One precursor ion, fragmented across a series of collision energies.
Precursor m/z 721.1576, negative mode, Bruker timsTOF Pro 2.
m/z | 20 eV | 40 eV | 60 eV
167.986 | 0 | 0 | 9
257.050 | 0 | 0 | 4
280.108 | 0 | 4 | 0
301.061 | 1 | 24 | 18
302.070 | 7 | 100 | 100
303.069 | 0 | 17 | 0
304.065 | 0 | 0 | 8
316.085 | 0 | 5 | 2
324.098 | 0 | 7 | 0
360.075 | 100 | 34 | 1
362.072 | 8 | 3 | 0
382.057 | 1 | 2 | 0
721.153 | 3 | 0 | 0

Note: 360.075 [C17H15ClN3O4-] is the top peak at low CE, replaced by 302.070 [C15H13ClN3O2-] once the energy is high.
Adduct: [2M-H]-
Fragments: 360.075 C17H15ClN3O4-; 302.070 C15H13ClN3O2-
Formula: C17H16ClN3O4
Smiles: O=C(O)COc1ccc(NC(=O)C2CCc3ncncc3C2)cc1Cl
